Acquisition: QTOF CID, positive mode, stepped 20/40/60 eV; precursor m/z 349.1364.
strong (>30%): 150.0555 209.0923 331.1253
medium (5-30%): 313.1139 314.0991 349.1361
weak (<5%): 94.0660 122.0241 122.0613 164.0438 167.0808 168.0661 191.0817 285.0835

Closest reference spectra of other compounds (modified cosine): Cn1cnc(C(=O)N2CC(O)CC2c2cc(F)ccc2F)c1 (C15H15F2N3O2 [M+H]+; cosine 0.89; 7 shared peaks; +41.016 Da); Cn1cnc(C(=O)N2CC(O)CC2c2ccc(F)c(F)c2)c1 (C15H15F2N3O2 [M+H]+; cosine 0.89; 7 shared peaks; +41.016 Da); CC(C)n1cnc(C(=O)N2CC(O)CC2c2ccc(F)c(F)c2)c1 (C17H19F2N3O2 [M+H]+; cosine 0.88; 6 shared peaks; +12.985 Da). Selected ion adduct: [M+H]+. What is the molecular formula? C18H18F2N2O3. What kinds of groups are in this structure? amide, alcohol, benzene ring, pyrrolidine, aryl fluoride. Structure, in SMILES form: O=C(c1coc(C2CCC2)n1)N1CC(O)CC1c1cc(F)ccc1F.
